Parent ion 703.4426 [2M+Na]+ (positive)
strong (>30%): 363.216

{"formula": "C20H28N4O", "precursor_ion": "C40H56N8NaO2+", "rdbe": "9", "instrument": "Bruker timsTOF Pro 2", "collision_energy": "40 eV", "ccs": "273.3"}
